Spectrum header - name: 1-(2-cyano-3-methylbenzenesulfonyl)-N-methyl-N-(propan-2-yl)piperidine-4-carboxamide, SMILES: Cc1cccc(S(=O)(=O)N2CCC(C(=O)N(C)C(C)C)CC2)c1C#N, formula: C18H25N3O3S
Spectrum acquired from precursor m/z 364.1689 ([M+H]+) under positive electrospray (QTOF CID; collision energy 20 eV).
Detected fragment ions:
[364.1698,1.00]
[263.0854,0.49]
[74.0966,0.31]
[291.0805,0.19]
[322.1226,0.08]
[197.0384,0.07]
[209.0388,0.03]
[265.0844,0.03]
